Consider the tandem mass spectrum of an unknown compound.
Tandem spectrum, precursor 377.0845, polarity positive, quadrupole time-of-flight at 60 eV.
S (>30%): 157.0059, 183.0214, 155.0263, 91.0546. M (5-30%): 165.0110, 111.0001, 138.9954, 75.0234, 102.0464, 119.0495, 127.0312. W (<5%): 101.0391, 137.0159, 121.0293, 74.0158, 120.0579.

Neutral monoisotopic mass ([M+H]+): 377.0845 - 1.0073 = 376.0772 Da
Taking C17H17ClN4O2S from the 170 candidates at 10 ppm (+3.1 ppm error, RDBE 11).
Main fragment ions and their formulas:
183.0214 C9H8ClO2+, loss of C8H10N4S
155.0263 C8H8ClO+, loss of C9H10N4OS
127.0312 C7H8Cl+, loss of C10H10N4O2S
119.0495 C8H7O+, loss of C9H11ClN4OS
111.0001 C6H4Cl+, loss of C11H14N4O2S
102.0464 C8H6+, loss of C9H12ClN4O2S
101.0391 C8H5+, loss of C9H13ClN4O2S
91.0546 C7H7+, loss of C10H11ClN4O2S; benzyl/tropylium
75.0234 C6H3+, loss of C11H15ClN4O2S
What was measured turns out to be Cc1nc2nc(SCc3cc(Cl)c4c(c3)OCCO4)nn2c(C)c1C, i.e. C17H17ClN4O2S.
